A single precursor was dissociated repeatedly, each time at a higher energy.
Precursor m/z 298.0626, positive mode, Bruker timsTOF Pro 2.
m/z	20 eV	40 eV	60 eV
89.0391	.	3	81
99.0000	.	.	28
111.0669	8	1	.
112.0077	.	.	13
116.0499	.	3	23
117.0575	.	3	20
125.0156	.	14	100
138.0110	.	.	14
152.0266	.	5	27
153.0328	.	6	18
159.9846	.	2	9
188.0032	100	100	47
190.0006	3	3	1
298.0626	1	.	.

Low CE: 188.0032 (C8H8Cl2N+) most intense. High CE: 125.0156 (C7H6Cl+) most intense.
Question: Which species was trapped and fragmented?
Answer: [M+H]+
Question: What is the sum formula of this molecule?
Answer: C12H13Cl2N5
Question: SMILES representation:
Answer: Cc1cc(Cl)c(NCc2nnnn2C2CC2)cc1Cl
